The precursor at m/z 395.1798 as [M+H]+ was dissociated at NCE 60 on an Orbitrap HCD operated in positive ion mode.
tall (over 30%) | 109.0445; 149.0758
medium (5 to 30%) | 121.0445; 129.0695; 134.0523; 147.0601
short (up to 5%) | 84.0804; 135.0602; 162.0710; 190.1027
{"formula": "C20H27FN2O3S", "groups": "amide, tertiary amine, benzene ring, piperidine, aryl fluoride", "smiles": "O=C(N1CCC(N2CCS(=O)(=O)CC2)CC1)C1(c2cccc(F)c2)CCC1"}
